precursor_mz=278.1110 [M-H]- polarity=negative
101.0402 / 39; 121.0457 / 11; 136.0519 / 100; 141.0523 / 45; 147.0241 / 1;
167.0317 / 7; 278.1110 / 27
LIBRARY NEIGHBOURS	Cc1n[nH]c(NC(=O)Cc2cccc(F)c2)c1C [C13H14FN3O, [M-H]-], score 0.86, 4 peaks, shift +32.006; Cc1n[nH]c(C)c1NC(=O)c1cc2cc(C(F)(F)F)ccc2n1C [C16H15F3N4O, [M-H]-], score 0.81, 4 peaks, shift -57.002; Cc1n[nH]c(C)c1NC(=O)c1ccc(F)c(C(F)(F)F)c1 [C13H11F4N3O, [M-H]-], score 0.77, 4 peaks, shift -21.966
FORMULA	C14H15F2N3O
FRAGMENTS	141.0523 C8H7F2-, 136.0519 C6H6N3O-, 101.0402 C8H5-
SMILES	Cc1n[nH]c(NC(=O)Cc2cccc(C(F)F)c2)c1C
INSTRUMENT	Bruker timsTOF Pro 2
COLLISION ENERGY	stepped 20/40/60 eV
CCS	167.3
